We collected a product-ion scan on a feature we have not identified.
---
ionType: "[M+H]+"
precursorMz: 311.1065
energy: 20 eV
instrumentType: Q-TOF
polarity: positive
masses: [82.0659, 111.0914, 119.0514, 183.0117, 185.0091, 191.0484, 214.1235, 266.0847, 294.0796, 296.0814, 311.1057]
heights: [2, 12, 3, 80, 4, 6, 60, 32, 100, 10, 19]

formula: C14H18N2O4S
smiles: CC1CN(S(=O)(=O)c2ccc3c(c2)CCO3)CC1C(N)=O
name: (3S,4S)-1-(2,3-dihydro-1-benzofuran-5-sulfonyl)-4-methylpyrrolidine-3-carboxamide
